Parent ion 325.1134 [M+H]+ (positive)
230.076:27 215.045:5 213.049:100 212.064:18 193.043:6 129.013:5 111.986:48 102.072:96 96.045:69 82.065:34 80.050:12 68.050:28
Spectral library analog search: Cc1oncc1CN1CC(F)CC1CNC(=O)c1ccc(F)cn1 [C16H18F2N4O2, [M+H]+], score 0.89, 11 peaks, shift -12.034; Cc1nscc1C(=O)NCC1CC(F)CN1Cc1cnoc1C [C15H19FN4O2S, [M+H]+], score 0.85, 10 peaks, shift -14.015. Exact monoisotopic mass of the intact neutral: 324.1056. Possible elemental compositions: C10H20ClF3N2O4 (-0.8 ppm), C14H17FN4O2S (+1.5 ppm), C7H20ClF2N6O2P (+6.0 ppm), C8H17ClF4N6O (-8.4 ppm), C14H14F2N4O3 (+8.4 ppm); 63 CHNOPSFCl formulas within 10 ppm. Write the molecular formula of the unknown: C14H17FN4O2S. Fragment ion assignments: 230.076 C9H13FN3OS+; 213.049 C9H10FN2OS+; 212.064 C9H11FN3S+; 111.986 C4H2NOS+; 102.072 C5H9FN+; 82.065 C5H8N+; 80.050 C5H6N+; 68.050 C4H6N+. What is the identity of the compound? N-{[(2S,4S)-4-fluoro-1-[(5-methyl-1,2-oxazol-4-yl)methyl]pyrrolidin-2-yl]methyl}-1,2-thiazole-3-carboxamide. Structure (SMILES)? Cc1oncc1CN1CC(F)CC1CNC(=O)c1ccsn1. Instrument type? Bruker timsTOF Pro 2. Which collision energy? 40 eV. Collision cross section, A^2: 170.0.
